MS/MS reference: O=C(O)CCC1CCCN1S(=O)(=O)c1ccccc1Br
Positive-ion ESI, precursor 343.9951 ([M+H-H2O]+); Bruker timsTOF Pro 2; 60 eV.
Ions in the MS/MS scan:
strong (>30%): 76.0318 [C6H4+] 154.9490 [C6H4Br+] 202.0326 [C11H8NOS+]
medium (5-30%): 74.0147 [C6H2+] 169.0668 188.9275
